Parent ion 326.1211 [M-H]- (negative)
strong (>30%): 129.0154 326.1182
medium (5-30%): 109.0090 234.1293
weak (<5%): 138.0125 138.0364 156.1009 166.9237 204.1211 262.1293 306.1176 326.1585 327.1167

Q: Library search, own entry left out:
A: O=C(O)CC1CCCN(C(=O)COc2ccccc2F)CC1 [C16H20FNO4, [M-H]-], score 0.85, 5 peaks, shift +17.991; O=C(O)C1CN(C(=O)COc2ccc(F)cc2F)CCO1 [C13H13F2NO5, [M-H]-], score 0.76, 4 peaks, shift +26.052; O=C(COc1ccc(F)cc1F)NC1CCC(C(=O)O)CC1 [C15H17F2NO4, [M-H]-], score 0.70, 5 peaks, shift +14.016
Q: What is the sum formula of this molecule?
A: C16H19F2NO4
Q: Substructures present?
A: carboxylic acid, amide, benzene ring, aryl fluoride
Q: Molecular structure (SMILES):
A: O=C(O)CC1CCCN(C(=O)COc2ccc(F)cc2F)CC1
Q: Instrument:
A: Bruker timsTOF Pro 2
Q: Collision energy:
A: 20/40/60 eV combined
Q: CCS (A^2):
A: 182.7
